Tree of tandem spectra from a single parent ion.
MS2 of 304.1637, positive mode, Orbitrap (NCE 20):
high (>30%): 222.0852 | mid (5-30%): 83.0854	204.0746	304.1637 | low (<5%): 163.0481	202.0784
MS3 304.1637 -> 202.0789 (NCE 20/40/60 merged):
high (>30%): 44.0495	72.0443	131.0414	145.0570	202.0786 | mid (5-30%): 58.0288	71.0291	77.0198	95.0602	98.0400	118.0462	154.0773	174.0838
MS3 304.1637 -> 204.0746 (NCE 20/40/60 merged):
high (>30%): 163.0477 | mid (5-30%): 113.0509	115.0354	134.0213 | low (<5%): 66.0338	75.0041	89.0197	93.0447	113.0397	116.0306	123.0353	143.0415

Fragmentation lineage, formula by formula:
C14H21F3N3O+ -(C6H11F)-> C8H10F2N3O+
C14H21F3N3O+ -(C6H12O)-> C8H9F3N3+
adduct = [M+H]+
formula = C14H20F3N3O
smiles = Cc1cc(C(F)(F)F)nn1CC(=O)N(C)C1CCCCC1
name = N-cyclohexyl-N-methyl-2-[5-methyl-3-(trifluoromethyl)-1H-pyrazol-1-yl]acetamide
